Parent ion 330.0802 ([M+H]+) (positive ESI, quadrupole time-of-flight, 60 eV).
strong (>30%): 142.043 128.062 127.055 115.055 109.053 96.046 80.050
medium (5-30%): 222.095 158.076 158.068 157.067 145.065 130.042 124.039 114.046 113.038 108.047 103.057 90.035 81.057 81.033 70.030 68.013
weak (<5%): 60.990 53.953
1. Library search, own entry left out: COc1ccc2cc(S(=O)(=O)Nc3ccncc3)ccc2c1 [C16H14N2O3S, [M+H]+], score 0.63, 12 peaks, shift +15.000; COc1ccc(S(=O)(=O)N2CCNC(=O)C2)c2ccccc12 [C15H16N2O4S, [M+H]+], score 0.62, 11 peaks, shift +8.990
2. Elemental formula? C17H15NO4S
3. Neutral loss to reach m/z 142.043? C7H10NO3S
4. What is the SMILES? COc1ccc2cc(S(=O)(=O)Nc3cccc(O)c3)ccc2c1
